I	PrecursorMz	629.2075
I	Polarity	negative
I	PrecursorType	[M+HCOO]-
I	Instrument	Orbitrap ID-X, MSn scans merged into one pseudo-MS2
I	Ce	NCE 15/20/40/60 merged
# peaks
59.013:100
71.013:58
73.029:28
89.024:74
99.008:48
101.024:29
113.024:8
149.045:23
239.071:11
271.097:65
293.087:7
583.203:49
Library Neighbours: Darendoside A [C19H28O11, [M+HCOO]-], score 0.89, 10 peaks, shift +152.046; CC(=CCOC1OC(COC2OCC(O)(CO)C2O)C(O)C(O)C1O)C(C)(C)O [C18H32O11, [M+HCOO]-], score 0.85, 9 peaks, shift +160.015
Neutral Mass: 584.2105
Candidate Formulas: C27H36O14 (-2.1 ppm), C22H39Cl2F4N4O3P (+3.4 ppm), C28H32N4O10 (-4.4 ppm); 334 CHNOPSFCl formulas within 5 ppm
Formula: C27H36O14
Precursor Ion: C28H37O16-
Diagnostic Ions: 113.024 = hexuronic-acid or hexose ring fragment, 59.013 = acetate or sugar cross-ring ion
Class: Organoheterocyclic compounds / Benzopyrans
Smiles: COc1c2c(cc3oc(C)cc(=O)c13)OC(C(C)(C)OC1OC(COC3OCC(O)(CO)C3O)C(O)C(O)C1O)C2
